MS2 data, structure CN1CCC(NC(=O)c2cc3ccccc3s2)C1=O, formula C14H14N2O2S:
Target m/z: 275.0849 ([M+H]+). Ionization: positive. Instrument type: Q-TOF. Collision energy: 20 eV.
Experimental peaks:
    161.006  100.0 C9H5OS+
    257.075  31.9 C14H13N2OS+
    275.085  16.9 C14H15N2O2S+
    98.061  10.7 C5H8NO+
    229.080  9.0 C13H13N2S+
